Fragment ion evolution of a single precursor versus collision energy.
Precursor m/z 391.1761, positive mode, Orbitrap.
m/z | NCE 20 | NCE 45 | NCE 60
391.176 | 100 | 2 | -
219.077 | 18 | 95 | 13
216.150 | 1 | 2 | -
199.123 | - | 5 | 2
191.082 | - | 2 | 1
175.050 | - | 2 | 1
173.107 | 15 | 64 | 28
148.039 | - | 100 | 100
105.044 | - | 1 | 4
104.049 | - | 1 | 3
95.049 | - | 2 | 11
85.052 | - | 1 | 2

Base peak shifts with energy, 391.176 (C22H23N4O3+) first, then 148.039 (C8H6NO2+) at the top of the ramp.
Adduct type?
[M+H]+
What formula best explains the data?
C22H22N4O3
Compound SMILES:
Cc1nn(CCNC(=O)Cn2c(=O)oc3ccccc32)c(C)c1-c1ccccc1
